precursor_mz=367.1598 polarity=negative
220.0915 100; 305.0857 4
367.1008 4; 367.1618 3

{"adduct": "[M-H]-", "neutral_mass": "368.1671", "formula": "C20H24N4OS", "fragments": "220.0915 C11H14N3S-", "smiles": "CSCCC(NC(=O)NCCc1ccccc1)c1nc2ccccc2[nH]1", "instrument": "Orbitrap ID-X", "collision_energy": "NCE 20"}
